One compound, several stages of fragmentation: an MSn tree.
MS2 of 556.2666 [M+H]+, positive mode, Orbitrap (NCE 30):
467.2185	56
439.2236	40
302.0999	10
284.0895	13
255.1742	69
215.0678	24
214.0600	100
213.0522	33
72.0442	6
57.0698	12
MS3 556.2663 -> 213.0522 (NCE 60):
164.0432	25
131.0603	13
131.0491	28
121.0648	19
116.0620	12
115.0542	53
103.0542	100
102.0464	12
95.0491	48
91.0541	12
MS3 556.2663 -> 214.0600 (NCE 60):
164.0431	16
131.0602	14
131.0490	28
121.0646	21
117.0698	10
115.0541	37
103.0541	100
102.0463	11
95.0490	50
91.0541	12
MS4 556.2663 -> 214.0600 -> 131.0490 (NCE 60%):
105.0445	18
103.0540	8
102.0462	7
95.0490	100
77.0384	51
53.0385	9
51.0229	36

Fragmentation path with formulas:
C32H37F3NO4+ -(C21H29NO3)-> C11H8F3O+
C32H37F3NO4+ -(C21H28NO3)-> C11H9F3O+ -(C2H2F3)-> C9H7O+
- Predicted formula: C32H36F3NO4
- What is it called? Adomeglivant
- Connectivity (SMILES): Cc1cc(OC(CCC(F)(F)F)c2ccc(C(=O)NCCC(=O)O)cc2)cc(C)c1-c1ccc(C(C)(C)C)cc1
